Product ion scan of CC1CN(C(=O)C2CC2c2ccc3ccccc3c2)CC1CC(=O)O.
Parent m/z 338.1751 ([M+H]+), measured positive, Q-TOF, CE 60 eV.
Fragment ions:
strong (>30%): 152.0627 165.0708 177.0704 176.0627 167.0857 166.0783
medium (5-30%): 151.0556 194.0728 141.0705 82.0662 122.0974 108.0812 115.0551
weak (<5%): 128.0628 81.0706 126.0917
